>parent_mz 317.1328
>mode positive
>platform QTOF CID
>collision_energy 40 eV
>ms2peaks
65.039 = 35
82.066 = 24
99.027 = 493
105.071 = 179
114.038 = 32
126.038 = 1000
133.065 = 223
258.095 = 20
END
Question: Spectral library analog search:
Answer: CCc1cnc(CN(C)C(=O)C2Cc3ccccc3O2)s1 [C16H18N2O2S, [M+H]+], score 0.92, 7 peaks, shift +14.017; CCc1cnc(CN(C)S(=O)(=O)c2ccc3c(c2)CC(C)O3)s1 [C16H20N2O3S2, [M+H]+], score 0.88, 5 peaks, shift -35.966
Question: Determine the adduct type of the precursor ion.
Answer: [M+H]+
Question: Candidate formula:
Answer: C17H20N2O2S
Question: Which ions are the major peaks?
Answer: 133.065 C9H9O+; 126.038 C6H8NS+; 114.038 C5H8NS+; 105.071 C8H9+; 65.039 C5H5+
Question: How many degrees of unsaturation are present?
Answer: 9
Question: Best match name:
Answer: N-[(5-ethyl-1,3-thiazol-2-yl)methyl]-N-methyl-3,4-dihydro-2H-1-benzopyran-2-carboxamide
Question: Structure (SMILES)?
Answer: C(=O)(C1CCc2ccccc2O1)N(C)Cc1ncc(CC)s1
